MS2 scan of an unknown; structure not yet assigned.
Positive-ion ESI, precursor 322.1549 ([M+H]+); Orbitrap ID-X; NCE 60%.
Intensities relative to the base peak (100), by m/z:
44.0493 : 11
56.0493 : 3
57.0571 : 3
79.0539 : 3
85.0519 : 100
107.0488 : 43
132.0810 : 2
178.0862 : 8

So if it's [M+H]+, the molecule itself is 322.1549 - 1.0073 = 321.1476 Da.
Mass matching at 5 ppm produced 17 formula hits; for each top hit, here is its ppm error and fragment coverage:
C19H19N3O2 -0.3 ppm, 100%
C9H17F2N9O2 +0.9 ppm, 100%
C16H20FN3O3 -3.9 ppm, 100%
Rather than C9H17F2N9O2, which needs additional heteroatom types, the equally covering C19H19N3O2 is selected (-0.3 ppm, RDBE 12).
Consistent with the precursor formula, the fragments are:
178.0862 C10H12NO2+, loss of C9H8N2
107.0488 C7H7O+, loss of C12H13N3O
85.0519 C4H7NO+, loss of C15H13N2O
79.0539 C6H7+, loss of C13H13N3O2
44.0493 C2H6N+, loss of C17H14N2O2
Fragment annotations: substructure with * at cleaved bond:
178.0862 *CCNC(=O)COc1ccccc1
107.0488 *COc1ccccc1
85.0519 *CCNC(=O)C*
Assigned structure O=C(COc1ccccc1)NCCn1cc(-c2ccccc2)cn1; molecular formula C19H19N3O2.
